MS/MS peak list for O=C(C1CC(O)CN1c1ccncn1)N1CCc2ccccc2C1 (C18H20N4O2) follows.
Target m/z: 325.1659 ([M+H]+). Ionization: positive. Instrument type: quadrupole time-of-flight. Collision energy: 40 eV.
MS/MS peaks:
325.1664	100
121.0643	89
165.0904	63
120.0568	24
164.0828	20
138.0674	12
192.0776	9
134.0721	6
CCS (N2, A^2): 177.7
